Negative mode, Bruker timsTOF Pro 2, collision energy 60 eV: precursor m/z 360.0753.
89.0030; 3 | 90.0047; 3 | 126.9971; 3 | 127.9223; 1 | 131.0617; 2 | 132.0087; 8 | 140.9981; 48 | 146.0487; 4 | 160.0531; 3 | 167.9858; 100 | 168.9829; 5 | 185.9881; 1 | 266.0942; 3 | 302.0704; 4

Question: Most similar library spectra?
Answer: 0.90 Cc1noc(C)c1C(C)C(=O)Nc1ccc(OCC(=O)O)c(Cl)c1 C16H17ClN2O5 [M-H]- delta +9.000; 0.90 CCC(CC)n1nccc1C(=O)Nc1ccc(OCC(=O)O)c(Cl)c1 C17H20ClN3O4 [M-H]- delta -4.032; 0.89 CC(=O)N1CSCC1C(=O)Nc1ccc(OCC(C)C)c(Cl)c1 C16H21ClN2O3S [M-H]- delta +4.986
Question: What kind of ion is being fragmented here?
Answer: [M-H]-
Question: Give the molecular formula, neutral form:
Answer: C17H16ClN3O4
Question: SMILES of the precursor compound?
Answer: O=C(O)COc1ccc(NC(=O)C2CCc3ncncc3C2)cc1Cl
